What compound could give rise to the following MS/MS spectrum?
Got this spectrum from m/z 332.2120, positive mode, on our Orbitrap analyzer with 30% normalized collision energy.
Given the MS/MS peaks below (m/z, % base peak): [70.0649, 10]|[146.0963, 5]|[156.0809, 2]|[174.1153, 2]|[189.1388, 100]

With [M+H]+ as the ion type, we get M = 332.2120 - 1.0073 = 331.2047.
8 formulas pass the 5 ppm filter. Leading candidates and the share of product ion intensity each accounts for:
C22H25N3 -0.4 ppm, 100%
C12H23F2N9 +0.8 ppm, 98%
C19H26FN3O -3.8 ppm, 100%
Rather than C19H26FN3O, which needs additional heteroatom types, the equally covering C22H25N3 is selected (-0.4 ppm, RDBE 12).
Here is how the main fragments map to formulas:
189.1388 C12H17N2+, loss of C10H9N
146.0963 C10H12N+, loss of C12H14N2
70.0649 C4H8N+, loss of C18H18N2
Spectrum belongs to Centhaquine (C22H25N3); structure given as Cc1cccc(N2CCN(CCc3ccc4ccccc4n3)CC2)c1.
